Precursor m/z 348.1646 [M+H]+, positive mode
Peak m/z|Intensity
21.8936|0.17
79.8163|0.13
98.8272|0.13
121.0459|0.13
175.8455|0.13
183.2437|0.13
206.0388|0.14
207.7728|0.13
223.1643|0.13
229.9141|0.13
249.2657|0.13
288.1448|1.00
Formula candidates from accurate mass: C16H24ClF2N3O (-0.8 ppm), C14H20F3N5O2 (+1.2 ppm), C10H22N9O3P (-2.9 ppm), C12H25F3N3O3P (-3.6 ppm), C11H21N7O6 (+5.7 ppm); 51 CHNOPSFCl formulas within 10 ppm. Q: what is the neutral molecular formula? C14H20F3N5O2. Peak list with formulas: 288.1448 C14H18N5O2+. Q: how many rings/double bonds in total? 6. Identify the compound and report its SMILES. CC(=O)N1CCC(CNC(=O)Nc2cn(C)nc2C(F)(F)F)CC1. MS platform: Bruker timsTOF Pro 2. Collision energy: 40 eV. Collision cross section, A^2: 200.2.
